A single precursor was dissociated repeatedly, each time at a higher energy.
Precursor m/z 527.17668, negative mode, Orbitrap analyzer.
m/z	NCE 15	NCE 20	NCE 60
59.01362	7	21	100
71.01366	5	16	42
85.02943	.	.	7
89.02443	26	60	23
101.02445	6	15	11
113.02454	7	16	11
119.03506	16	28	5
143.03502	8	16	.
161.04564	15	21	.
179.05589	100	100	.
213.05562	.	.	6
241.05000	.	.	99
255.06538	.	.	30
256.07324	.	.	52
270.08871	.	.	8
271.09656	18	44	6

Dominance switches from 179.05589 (C6H11O6-) to 59.01362 (C2H3O2-) across the collision energy range.
ADDUCT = [M+HCOO]-
FRAGMENTS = 271.09656 C16H15O4-; 256.07324 C15H12O4-; 255.06538 C15H11O4-; 179.05589 C6H11O6-; 161.04564 C6H9O5-; 143.03502 C6H7O4-; 119.03506 C4H7O4-; 113.02454 C5H5O3-
FORMULA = C23H30O11
SMILES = COc1cc(C(CO)C(OC2OC(CO)C(O)C(O)C2O)c2ccc(O)c(OC)c2)ccc1O
